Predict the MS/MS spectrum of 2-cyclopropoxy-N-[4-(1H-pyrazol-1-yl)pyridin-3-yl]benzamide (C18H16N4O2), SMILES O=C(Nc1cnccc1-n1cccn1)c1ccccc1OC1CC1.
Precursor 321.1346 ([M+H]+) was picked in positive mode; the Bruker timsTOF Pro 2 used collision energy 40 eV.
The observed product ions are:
133.0287:100 133.0701:56 115.0545:45 201.1138:40 105.0703:40 187.0616:31 213.0656:25 212.0590:25 159.0674:21 105.0339:16 106.0669:16 160.0743:15
Collision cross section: 174.8
